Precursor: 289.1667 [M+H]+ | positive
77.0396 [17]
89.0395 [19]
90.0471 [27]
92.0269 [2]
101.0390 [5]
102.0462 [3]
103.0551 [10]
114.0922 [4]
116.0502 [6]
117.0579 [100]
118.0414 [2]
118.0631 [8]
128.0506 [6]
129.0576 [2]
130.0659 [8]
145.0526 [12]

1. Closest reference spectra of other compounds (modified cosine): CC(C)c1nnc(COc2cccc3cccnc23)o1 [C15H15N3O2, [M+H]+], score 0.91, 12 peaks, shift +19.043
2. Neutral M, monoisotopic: 288.1586
3. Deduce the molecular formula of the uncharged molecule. C15H20N4O2
4. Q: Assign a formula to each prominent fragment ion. 145.0526 C7H5N4+, 114.0922 C6H12NO+, 90.0471 C7H6+, 89.0395 C7H5+, 77.0396 C6H5+
5. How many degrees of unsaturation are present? 8
6. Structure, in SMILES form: COc1cccc(-n2cc(CN3CCOCC3C)nn2)c1
7. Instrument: Bruker timsTOF Pro 2
8. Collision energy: 60 eV
9. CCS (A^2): 172.7
